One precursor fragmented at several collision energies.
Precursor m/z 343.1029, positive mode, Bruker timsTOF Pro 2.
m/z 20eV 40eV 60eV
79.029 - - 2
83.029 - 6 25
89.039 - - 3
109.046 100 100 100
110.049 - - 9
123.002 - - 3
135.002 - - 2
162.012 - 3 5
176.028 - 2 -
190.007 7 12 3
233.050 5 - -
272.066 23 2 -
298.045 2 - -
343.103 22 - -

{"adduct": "[M+H]+", "formula": "C17H15FN4OS", "smiles": "CCN(Cc1cccc(F)c1)C(=O)c1csc(-c2cnccn2)n1"}
